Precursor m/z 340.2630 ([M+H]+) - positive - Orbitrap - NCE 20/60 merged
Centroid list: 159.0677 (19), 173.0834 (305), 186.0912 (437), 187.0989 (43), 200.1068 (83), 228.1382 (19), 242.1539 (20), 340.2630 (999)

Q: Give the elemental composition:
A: C23H33NO
Q: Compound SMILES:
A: CCCCC=CCCCCCCCc1cc(=O)c2ccccc2n1C
Q: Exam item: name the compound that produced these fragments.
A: Evocarpine
